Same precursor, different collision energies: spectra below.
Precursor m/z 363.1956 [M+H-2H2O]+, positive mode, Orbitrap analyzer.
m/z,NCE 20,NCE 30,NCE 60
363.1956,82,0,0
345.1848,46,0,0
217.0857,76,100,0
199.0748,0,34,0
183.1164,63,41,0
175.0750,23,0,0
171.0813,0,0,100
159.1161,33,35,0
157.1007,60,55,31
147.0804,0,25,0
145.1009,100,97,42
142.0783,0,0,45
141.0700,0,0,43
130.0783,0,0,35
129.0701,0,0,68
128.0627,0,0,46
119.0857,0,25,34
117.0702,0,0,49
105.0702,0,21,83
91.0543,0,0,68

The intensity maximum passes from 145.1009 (C11H13+) at low energy to 171.0813 (C12H11O+) at high energy.
Question: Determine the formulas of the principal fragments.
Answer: 345.1848 C24H25O2+, 217.0857 C13H13O3+, 199.0748 C13H11O2+, 183.1164 C14H15+, 175.0750 C11H11O2+, 171.0813 C12H11O+, 159.1161 C12H15+, 157.1007 C12H13+
Question: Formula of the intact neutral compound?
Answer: C24H30O5
Question: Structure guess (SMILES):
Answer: CC#CCC(C)C(O)C=CC1C(O)CC2Oc3c(CCCC(=O)O)cccc3C21
Question: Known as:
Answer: beraprost
